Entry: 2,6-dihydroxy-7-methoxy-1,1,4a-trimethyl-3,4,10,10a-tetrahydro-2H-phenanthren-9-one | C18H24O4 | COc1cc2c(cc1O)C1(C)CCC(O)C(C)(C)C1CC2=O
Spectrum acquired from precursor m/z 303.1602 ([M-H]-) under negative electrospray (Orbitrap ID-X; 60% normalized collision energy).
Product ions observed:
m/z	intensidade	atribuição
189.0916	0.15	C12H13O2-
201.0551	0.13	C12H9O3-
202.0627	0.13	C12H10O3-
215.0708	0.10	C13H11O3-
216.0780	0.07	C13H12O3-
245.1174	0.42	C15H17O3-
260.1406	0.33	C16H20O3-
271.1328	0.24	C17H19O3-
273.1122	0.82	C16H17O4-
288.1355	1.00	C17H20O4-
303.1589	0.22	C18H23O4-
